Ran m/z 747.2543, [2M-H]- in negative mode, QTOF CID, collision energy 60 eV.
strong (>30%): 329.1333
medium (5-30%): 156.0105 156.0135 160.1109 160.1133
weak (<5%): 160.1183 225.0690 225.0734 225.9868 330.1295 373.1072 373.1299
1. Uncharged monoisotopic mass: 374.1300
2. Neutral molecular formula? C19H22N2O4S
3. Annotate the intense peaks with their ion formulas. 225.0690 C10H13N2O2S-, 160.1133 C11H14N-, 156.0135 C6H6NO2S-
4. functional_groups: carboxylic acid; tertiary amine; sulfonamide; benzene ring
5. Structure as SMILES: CC(CNS(=O)(=O)c1ccc(C(=O)O)cc1)N1CCc2ccccc2C1
6. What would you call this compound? 4-{[2-(1,2,3,4-tetrahydroisoquinolin-2-yl)propyl]sulfamoyl}benzoic acid
